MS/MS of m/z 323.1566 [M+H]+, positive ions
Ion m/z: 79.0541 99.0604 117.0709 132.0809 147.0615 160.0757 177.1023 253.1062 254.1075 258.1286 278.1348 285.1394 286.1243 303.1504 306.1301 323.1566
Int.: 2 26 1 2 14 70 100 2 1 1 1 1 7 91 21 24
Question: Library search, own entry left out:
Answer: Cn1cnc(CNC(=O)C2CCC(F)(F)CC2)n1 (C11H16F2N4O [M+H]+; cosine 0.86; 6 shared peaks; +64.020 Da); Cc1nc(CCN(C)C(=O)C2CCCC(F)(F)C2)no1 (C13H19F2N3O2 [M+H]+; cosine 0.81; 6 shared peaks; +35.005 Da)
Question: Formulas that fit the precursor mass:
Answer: C17H20F2N2O2 (+0.1 ppm), C9H22ClF3N6O (-0.8 ppm), C12H21ClF2N6 (+2.8 ppm), C14H21F3N2O3 (-3.4 ppm); 21 CHNOPSFCl formulas within 5 ppm
Question: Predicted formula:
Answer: C17H20F2N2O2
Question: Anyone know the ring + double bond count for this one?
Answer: 8
Question: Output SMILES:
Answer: NC(=O)C1Cc2ccccc2N(C(=O)C2CCCC(F)(F)C2)C1
Question: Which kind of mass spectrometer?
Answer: Orbitrap ID-X
Question: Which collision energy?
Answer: NCE 20
